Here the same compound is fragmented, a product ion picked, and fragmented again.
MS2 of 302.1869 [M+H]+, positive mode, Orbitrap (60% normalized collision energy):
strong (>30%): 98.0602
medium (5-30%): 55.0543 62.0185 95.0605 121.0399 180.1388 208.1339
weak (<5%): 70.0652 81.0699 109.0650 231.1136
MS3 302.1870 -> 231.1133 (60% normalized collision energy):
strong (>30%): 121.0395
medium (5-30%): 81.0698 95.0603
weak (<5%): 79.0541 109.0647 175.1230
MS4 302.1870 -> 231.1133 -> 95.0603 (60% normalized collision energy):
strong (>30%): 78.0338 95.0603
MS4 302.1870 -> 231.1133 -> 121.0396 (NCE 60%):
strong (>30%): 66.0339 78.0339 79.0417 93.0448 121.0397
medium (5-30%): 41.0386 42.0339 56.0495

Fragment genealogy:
C17H24N3O2+ -(C4H9N)-> C13H15N2O2+ -(C8H8O2)-> C5H7N2+
C17H24N3O2+ -(C4H9N)-> C13H15N2O2+ -(C7H10O)-> C6H5N2O+
{"formula": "C17H23N3O2", "smiles": "O=C(Nc1ccncc1)C1CCCCC1C(=O)N1CCCC1"}
